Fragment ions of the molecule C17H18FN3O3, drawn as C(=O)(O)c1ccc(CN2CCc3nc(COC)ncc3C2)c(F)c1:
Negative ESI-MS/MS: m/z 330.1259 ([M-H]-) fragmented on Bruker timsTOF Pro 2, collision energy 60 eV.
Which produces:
75.024 (5), 117.046 (13), 123.056 (8), 142.041 (10), 144.057 (100), 146.071 (6), 149.071 (32), 176.083 (53)
